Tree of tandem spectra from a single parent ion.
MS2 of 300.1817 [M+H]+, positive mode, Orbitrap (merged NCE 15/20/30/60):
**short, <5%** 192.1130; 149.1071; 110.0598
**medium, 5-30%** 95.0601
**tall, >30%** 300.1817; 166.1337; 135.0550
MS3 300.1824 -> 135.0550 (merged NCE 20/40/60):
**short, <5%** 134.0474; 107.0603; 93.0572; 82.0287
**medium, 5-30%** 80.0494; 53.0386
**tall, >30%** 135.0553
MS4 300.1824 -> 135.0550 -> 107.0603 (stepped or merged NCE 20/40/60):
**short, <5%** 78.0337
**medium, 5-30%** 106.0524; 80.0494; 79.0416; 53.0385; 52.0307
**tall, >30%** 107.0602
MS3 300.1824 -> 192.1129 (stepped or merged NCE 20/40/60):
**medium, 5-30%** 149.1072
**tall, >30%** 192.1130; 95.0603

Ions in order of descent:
C16H22N5O+ -(C9H15N3)-> C7H7N2O+ -(CO)-> C6H7N2+
C16H22N5O+ -(C6H8N2)-> C10H14N3O+
Formula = C16H21N5O
Smiles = Cc1cc(NC(=O)N2CCC(Cc3cnn(C)c3)C2)ccn1
